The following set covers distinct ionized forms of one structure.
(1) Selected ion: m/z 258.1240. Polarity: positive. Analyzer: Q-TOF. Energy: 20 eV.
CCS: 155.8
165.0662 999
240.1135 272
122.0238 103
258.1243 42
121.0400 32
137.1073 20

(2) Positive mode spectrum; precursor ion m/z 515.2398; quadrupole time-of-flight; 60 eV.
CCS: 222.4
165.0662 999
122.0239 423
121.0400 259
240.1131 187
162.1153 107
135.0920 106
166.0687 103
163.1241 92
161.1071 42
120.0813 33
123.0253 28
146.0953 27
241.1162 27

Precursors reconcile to 257.1167 from 258.1240 as [M+H]+, 257.1163 from 515.2398 as [2M+H]+.
{"formula": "C14H15N3O2", "fragments": "from the [2M+H]+ precursor, 240.1131 C14H14N3O+, 165.0662 C8H9N2O2+, 135.0920 C8H11N2+, 122.0239 C6H4NO2+, 121.0400 C6H5N2O+", "smiles": "CC1c2cccn2CCN1C(=O)c1cccnc1O", "name": "3-{1-methyl-1H,2H,3H,4H-pyrrolo[1,2-a]pyrazine-2-carbonyl}pyridin-2-ol"}
